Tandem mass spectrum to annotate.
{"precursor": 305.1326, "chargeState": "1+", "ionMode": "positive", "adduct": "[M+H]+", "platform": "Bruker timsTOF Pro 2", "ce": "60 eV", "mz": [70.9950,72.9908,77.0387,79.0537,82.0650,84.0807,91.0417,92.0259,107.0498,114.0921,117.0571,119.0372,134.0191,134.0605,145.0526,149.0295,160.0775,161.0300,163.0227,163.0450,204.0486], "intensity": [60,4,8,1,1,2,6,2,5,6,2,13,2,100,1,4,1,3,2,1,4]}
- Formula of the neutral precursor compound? C16H20N2O2S
- Annotated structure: OC1CCCN(Cc2csc(-c3cccc(OC)c3)n2)C1
